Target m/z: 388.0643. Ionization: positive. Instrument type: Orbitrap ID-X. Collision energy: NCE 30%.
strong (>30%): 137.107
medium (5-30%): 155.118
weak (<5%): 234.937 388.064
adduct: [M+H]+
formula: C13H18IN5O
smiles: Cn1ncc(I)c1C(=O)NCc1cc(C(C)(C)C)n[nH]1
